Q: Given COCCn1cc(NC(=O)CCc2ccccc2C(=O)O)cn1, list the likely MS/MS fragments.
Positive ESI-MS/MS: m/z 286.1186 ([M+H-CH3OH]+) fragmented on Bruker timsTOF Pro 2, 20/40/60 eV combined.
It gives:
big peaks [above 30% of base peak]: 178.0618; 286.1198. mid-size peaks [5-30%]: 79.0552; 81.0707; 109.0652; 120.0561; 148.0511; 204.0410.
CCS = 171.0
